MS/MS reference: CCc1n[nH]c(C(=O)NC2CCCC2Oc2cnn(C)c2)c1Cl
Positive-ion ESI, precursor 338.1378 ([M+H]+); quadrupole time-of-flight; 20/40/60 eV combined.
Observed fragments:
{"mz_array": [157.017, 84.081, 240.090, 338.138, 174.043, 99.056, 141.993, 165.103, 223.064], "intensity_array": [100, 32, 29, 20, 6, 4, 3, 2, 2]}
CCS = 179.0
